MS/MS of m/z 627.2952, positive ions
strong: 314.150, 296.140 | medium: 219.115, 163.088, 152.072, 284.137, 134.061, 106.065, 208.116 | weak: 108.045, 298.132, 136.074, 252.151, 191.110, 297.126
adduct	[2M+H]+
neutral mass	313.1426
formula	C17H19N3O3
fragments	314.150 C17H20N3O3+, 296.140 C17H18N3O2+, 163.088 C9H11N2O+, 152.072 C8H10NO2+, 134.061 C8H8NO+
smiles	c1(C)cnc(C(=O)NC2CCOC2c2ccc(=O)[nH]c2)cc1C
instrument	Bruker timsTOF Pro 2
collision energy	40 eV
ccs	256.3
